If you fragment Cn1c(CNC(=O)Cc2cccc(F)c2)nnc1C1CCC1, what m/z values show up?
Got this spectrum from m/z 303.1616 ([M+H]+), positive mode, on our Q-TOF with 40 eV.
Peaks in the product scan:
303.1631 (Intensität 4.4)
275.1311 (Intensität 100.0)
167.1302 (Intensität 15.2)
165.0783 (Intensität 2.2)
150.1034 (Intensität 26.2)
139.0985 (Intensität 56.1)
138.1034 (Intensität 7.7)
122.0720 (Intensität 80.6)
110.0718 (Intensität 48.5)
109.0455 (Intensität 16.0)
CCS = 172.0
